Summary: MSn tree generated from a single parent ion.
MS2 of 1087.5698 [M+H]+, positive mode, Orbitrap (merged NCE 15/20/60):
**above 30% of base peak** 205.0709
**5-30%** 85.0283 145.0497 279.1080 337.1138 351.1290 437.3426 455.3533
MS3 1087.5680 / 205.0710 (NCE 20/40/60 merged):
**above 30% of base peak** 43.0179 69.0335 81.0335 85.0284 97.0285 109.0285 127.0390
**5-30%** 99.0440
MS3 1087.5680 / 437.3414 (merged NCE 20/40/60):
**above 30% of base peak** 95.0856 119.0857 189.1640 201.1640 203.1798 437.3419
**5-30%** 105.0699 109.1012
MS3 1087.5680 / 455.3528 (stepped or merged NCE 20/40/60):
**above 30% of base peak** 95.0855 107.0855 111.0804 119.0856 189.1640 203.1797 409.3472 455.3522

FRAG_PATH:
C54H87O22+, minus C46H74O16 gives C8H13O6+
C54H87O22+, minus C24H42O20 gives C30H45O2+
C54H87O22+, minus C24H40O19 gives C30H47O3+
Elemental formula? C54H86O22
Structure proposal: O1CC(O)C(O)C(OC2OC(C)C(OC3OCC(O)C(OC(C)=O)C3O)C(O)C2O)C1OC1C(OC2CCC3(C)C(CCC4(C)C3CC=C3C5CC(C)(C)CCC5(C(=O)O)CCC34C)C2(C)CO)OC(CO)C(O)C1O
